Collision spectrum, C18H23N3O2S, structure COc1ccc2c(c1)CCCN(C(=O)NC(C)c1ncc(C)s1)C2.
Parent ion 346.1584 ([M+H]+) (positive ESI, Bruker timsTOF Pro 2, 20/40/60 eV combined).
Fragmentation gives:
73.011: 0.088 | 79.055: 0.028 <C6H7+>
91.055: 0.035 <C7H7+> | 105.070: 0.043 <C8H9+>
126.038: 1.000 <C6H8NS+> | 135.081: 0.706 <C9H11O+>
161.096: 0.186 <C11H13O+> | 169.043: 0.419 <C7H9N2OS+>
178.123: 0.548 <C11H16NO+> | 204.102: 0.028 <C12H14NO2+>
221.129: 0.022 <C12H17N2O2+> | 346.159: 0.044 <C18H24N3O2S+>
CCS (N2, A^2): 181.3
